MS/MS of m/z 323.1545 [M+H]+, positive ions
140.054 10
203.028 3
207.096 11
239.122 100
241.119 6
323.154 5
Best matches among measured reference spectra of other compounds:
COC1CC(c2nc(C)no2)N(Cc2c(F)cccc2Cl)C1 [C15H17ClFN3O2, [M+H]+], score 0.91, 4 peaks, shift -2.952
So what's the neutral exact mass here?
322.1463
Formula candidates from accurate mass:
C23H18N2 (+0.7 ppm), C15H22N4O2S (+2.7 ppm), C13H24FN2O4P (+4.5 ppm), C12H20F2N4O4 (+6.1 ppm), C14H21F3N2O3 (-9.9 ppm); 39 CHNOPSFCl formulas within 10 ppm
MolecularFormula:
C15H22N4O2S
Main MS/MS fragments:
239.122 C12H19N2OS+; 207.096 C11H15N2S+; 140.054 C7H10NS+
Give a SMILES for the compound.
COC1CC(c2nc(C)no2)N(Cc2csc(C(C)C)n2)C1
Instrument:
Bruker timsTOF Pro 2
Energy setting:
20 eV
Collision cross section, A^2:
173.6
